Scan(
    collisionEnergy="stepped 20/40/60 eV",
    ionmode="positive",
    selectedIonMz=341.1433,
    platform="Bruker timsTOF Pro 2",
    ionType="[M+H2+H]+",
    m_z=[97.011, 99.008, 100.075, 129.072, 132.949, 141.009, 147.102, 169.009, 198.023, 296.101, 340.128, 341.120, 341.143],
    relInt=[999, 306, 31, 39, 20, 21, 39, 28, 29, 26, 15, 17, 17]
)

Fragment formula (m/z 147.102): C10H13N+. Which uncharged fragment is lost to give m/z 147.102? C8H8N3OS. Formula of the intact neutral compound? C18H18N4OS. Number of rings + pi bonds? 12. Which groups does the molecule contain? amide, benzene ring, thiophene. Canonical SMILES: CC1c2ccccc2CCN1C(=O)c1cn(Cc2cccs2)nn1.
